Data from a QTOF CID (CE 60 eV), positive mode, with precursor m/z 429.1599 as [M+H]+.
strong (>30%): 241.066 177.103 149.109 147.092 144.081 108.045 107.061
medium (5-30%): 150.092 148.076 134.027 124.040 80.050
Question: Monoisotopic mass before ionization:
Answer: 428.1518
Question: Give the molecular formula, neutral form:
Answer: C21H24N4O4S
Question: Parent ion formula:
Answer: C21H25N4O4S+
Question: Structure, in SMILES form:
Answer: O=C(Cn1cc(S(=O)(=O)N2CCCC2)ccc1=O)NCCc1c[nH]c2ccccc12
